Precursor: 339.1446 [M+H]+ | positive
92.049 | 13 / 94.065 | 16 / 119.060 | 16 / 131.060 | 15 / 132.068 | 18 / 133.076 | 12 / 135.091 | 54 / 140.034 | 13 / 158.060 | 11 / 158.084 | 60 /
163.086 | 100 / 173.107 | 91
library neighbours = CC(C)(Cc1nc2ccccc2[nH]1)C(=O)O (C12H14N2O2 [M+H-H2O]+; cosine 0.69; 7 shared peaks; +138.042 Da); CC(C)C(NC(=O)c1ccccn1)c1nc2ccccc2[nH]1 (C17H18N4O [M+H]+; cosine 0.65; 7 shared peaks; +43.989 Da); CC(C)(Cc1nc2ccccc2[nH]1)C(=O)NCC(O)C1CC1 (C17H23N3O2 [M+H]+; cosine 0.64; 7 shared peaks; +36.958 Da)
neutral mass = 338.1379
formula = C18H18N4O3
precursor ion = C18H19N4O3+
fragments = 173.107 C11H13N2+, 163.086 C9H11N2O+, 158.084 C10H10N2+, 132.068 C8H8N2+, 119.060 C7H7N2+
smiles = CC(C)C(NC(=O)c1ccc(C(=O)O)cn1)c1nc2ccccc2[nH]1
instrument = Orbitrap ID-X
collision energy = NCE 60%
